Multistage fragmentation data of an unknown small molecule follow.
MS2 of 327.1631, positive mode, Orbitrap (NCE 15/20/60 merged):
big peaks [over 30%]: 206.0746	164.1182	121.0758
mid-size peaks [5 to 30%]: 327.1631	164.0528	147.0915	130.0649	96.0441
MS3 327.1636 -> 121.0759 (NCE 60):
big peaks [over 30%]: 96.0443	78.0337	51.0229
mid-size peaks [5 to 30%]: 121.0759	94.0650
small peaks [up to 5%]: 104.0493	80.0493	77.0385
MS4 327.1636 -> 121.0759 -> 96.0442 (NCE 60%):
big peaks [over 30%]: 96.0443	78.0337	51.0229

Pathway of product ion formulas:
C18H23N4S+ -(C11H14N2S)-> C7H9N2+
Adduct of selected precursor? [M+H]+
What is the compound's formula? C18H22N4S
Write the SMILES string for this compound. Cc1ccc(NC(=S)N2CCN(c3ccccn3)CC2)c(C)c1
Compound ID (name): N-(2,4-dimethylphenyl)-4-pyridin-2-ylpiperazine-1-carbothioamide
